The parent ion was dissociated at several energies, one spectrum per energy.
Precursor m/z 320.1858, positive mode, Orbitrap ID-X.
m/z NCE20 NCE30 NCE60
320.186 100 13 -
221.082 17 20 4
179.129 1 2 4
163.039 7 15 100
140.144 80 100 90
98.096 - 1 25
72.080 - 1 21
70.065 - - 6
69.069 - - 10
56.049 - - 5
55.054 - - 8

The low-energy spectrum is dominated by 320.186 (C18H26NO4+), the high-energy spectrum by 163.039 (C9H7O3+).
Anyone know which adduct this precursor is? [M+H]+
Dominant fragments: 221.082 C12H13O4+; 163.039 C9H7O3+; 140.144 C9H18N+; 98.096 C6H12N+; 72.080 C4H10N+; 69.069 C5H9+
Predicted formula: C18H25NO4
Inferred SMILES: C(=O)(OC(C)CN1CCC(C)CC1)c1ccc2c(c1)OCCO2
What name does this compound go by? 1-(4-methylpiperidin-1-yl)propan-2-yl 2,3-dihydro-1,4-benzodioxine-6-carboxylate
